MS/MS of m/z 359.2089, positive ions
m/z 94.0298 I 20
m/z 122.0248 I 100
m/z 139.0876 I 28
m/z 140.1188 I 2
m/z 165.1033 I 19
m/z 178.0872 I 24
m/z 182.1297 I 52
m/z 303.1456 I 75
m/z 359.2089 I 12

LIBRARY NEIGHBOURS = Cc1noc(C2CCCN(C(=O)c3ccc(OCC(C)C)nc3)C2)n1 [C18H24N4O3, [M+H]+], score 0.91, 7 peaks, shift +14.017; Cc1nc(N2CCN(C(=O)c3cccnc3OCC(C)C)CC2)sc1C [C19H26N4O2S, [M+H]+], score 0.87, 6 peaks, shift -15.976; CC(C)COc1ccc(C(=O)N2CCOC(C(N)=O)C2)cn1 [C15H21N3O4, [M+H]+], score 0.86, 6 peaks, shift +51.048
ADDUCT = [M+H]+
FORMULA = C19H26N4O3
FRAGMENTS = 303.1456 C15H19N4O3+; 182.1297 C9H16N3O+; 178.0872 C10H12NO2+; 139.0876 C7H11N2O+; 122.0248 C6H4NO2+
NEUTRAL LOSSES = C4H8 (butene) to 303.1456
SMILES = Cc1nnc(C2CCCN(C(=O)c3cccnc3OCC(C)C)C2C)o1
NAME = 3-[(2S,3S)-2-methyl-3-(5-methyl-1,3,4-oxadiazol-2-yl)piperidine-1-carbonyl]-2-(2-methylpropoxy)pyridine
INSTRUMENT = Bruker timsTOF Pro 2
COLLISION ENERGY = 20/40/60 eV combined
CCS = 185.8
